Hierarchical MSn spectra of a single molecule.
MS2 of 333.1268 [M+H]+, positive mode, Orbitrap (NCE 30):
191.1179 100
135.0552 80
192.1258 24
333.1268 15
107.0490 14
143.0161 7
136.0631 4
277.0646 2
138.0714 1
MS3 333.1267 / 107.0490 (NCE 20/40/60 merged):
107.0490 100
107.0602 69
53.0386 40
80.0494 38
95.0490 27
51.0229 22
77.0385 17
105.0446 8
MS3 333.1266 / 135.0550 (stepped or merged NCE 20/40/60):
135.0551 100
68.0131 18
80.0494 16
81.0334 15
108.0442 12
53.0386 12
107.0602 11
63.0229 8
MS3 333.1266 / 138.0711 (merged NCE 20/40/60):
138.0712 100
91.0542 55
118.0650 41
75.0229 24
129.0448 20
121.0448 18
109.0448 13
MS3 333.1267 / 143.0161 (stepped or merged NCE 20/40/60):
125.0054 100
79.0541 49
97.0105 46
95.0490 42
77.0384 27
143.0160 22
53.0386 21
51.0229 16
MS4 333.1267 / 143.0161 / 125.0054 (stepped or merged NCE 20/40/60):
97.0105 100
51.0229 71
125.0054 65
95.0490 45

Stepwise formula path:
C17H21N2O3S+, minus C10H14N2O2S gives C7H7O+
C17H21N2O3S+, minus C10H14O2S gives C7H7N2O+
C17H21N2O3S+, minus C11H14N2O gives C6H7O2S+, minus H2O gives C6H5OS+
FORMULA	C17H20N2O3S
SMILES	CCCCOc1ccc(C=NNS(=O)(=O)c2ccccc2)cc1
NAME	N'-(4-butoxybenzylidene)benzenesulfonohydrazide
